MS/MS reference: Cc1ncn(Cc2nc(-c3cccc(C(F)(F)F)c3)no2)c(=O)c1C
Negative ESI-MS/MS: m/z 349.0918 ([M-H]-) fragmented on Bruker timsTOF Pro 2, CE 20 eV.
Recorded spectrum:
s [above 30% of base peak]: m/z 123.056 [C6H7N2O-], 151.051
m [5-30%]: m/z 349.093 [C16H12F3N4O2-]
w [below 5%]: m/z 178.060
CCS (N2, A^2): 180.7
